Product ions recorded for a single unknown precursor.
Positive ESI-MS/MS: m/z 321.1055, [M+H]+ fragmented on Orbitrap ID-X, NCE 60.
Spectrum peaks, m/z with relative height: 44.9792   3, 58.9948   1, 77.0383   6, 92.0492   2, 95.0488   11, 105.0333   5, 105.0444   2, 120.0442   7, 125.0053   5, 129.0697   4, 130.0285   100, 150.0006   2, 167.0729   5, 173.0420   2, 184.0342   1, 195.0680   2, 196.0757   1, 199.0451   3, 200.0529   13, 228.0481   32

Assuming [M+H]+, what neutral mass results? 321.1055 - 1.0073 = 320.0982 Da.
Exam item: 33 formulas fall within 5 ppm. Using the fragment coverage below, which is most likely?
C19H16N2OS -0.3 ppm, 100%
C9H14F2N8OS +0.9 ppm, 84%
C11H18ClFN6S -1.2 ppm, 86%
C16H17FN2O2S -3.9 ppm, 100%
C7H19F2N6O2PS -4.3 ppm, 82%
Tie-break: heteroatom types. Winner C19H16N2OS (-0.3 ppm, RDBE 13); runner-up C16H17FN2O2S needs more element kinds.
Fragments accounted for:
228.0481 C13H10NOS+, loss of C6H7N
200.0529 C12H10NS+, loss of C7H7NO
130.0285 C8H4NO+, loss of C11H13NS
120.0442 C7H6NO+, loss of C12H11NS
77.0383 C6H5+, loss of C13H12N2OS; phenyl
Q: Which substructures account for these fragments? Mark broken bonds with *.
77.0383 *c1ccccc1
Answer: C19H16N2OS, Cc1ccc(C2Nc3ccccc3C(=O)N2c2ccccc2)s1
